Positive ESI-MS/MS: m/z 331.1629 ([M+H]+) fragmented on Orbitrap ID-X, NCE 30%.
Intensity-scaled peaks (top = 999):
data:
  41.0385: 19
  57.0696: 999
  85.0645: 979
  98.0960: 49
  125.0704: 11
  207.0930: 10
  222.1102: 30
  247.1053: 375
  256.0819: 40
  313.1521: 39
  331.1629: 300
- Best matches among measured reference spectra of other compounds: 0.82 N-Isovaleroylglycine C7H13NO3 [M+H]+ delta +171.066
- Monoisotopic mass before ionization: 330.1555
- Which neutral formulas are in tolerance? C11H27N2O7P (+0.1 ppm), C16H21F3N2O2 (+0.3 ppm), C10H23FN4O7 (+1.7 ppm); 22 CHNOPSFCl formulas within 5 ppm
- Which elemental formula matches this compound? C16H21F3N2O2
- Label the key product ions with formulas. 313.1521 C16H20F3N2O+; 256.0819 C12H11F3N2O+; 247.1053 C11H14F3N2O+; 85.0645 C5H9O+; 57.0696 C4H9+
- Identify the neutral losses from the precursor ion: H2O (water) to 313.1521
- Proposed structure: FC(F)(F)c1ccc(N2CCOCC2)c(NC(=O)CC(C)C)c1
